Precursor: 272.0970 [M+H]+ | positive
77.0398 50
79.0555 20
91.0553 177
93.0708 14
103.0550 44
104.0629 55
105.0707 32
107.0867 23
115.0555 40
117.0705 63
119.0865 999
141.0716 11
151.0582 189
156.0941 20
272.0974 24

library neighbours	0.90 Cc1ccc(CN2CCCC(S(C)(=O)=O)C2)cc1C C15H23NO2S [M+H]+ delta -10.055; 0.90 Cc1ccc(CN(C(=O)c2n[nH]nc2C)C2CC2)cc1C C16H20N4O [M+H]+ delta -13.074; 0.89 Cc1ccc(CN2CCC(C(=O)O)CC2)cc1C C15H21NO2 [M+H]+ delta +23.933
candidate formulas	C13H13N5S (+2.1 ppm), C10H14FN5OS (-2.2 ppm), C15H14ClN3 (+7.7 ppm), C9H19ClFN3OS (-8.9 ppm); 23 CHNOPSFCl formulas within 10 ppm
formula	C13H13N5S
smiles	Cc1ccc(C)c(CSc2ccc3nnnn3n2)c1
instrument	Bruker timsTOF Pro 2
collision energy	20/40/60 eV combined
ccs	167.9
